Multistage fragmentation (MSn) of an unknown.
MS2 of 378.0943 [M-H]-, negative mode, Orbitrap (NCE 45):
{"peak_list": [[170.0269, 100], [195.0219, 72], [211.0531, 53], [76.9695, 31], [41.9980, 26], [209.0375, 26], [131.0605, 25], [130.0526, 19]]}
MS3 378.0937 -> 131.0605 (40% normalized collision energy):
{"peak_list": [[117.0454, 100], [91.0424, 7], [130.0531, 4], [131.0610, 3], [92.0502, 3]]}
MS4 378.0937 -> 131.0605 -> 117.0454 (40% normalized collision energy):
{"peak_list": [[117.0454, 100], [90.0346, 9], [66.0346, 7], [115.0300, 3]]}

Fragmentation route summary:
C17H20N3O3S2- -(C9H13NO3S2)-> C8H7N2- -(CH2)-> C7H5N2-
formula	C17H21N3O3S2
smiles	CCCc1cc(C(=O)NN=C(C)c2ccc(NS(C)(=O)=O)cc2)cs1
